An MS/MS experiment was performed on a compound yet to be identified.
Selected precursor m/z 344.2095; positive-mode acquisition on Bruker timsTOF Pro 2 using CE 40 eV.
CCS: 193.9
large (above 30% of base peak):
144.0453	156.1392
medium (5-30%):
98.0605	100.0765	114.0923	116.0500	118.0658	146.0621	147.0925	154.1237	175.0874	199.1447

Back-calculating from [M+H]+, 344.2095 - 1.0073 yields a neutral mass of 343.2022 Da.
Considering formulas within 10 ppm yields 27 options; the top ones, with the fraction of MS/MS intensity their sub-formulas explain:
C16H30N3O3P -0.7 ppm, 55%
C10H27ClFN9O +3.2 ppm, 65%
C9H27FN9O2P +3.8 ppm, 79%
C18H25N5O2 +4.1 ppm, 96%
C13H26ClN9 +6.6 ppm, 60%
Formula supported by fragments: C18H25N5O2, +4.1 ppm, RDBE 9.
Assigned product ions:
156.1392 C9H18NO+, loss of C9H8N4O
154.1237 C9H16NO+, loss of C9H10N4O
147.0925 C9H11N2+, loss of C9H15N3O2
100.0765 C5H10NO+, loss of C13H16N4O; methylene-morpholinium
98.0605 C5H8NO+, loss of C13H18N4O
Proposed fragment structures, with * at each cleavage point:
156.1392 *CC1CN(CC(C)C)CCO1
154.1237 *CC1CN(CC(C)C)CCO1
The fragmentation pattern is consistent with CC(C)CN1CCOC(CNC(=O)c2cn(-c3ccccc3)nn2)C1, formula C18H25N5O2.
